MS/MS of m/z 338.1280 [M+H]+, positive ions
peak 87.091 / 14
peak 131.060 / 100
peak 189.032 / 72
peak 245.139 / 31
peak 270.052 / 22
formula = C14H19N5O3S
fragments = 245.139 C13H17N4O+; 189.032 C6H9N2O3S+; 131.060 C8H7N2+; 87.091 C4H11N2+
rdbe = 8
groups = amide, sulfonamide, pyridine, piperazine
smiles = CNS(=O)(=O)N1CCN(C(=O)Cc2c[nH]c3ncccc23)CC1
instrument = Orbitrap ID-X
collision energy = 30% (normalized)
